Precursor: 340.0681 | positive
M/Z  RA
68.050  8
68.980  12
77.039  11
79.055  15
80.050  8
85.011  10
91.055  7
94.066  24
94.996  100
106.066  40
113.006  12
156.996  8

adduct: [M+H]+
neutral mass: 339.0599
formula: C15H17NO4S2
precursor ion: C15H18NO4S2+
smiles: Cc1cc(S(=O)(=O)N2CC3C4C=CC(C4)C3C2)sc1C(=O)O
name: 5-[(2R,6S)-4-azatricyclo[5.2.1.0,2,6]dec-8-ene-4-sulfonyl]-3-methylthiophene-2-carboxylic acid
instrument: Bruker timsTOF Pro 2
collision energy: 60 eV
ccs: 171.3
